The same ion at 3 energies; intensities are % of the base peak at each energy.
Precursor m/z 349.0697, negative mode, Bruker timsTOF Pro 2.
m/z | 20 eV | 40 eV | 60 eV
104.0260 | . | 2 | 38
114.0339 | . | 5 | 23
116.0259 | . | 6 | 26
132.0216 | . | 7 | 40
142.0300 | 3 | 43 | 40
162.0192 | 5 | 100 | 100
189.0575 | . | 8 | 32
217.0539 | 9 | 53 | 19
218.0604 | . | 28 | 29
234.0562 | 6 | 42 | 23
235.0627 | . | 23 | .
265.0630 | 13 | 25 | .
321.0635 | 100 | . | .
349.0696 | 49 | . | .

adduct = [M-H]-
fragments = 265.0630 C15H9N2O3-; 234.0562 C15H8NO2-; 162.0192 C8H4NO3-; 142.0300 C9H4NO-
formula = C16H10N6O4
name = 5-nitro-N-[3-(1H-1,2,3,4-tetrazol-5-yl)phenyl]-1-benzofuran-2-carboxamide
smiles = O=C(Nc1cccc(-c2nnn[nH]2)c1)c1cc2cc([N+](=O)[O-])ccc2o1
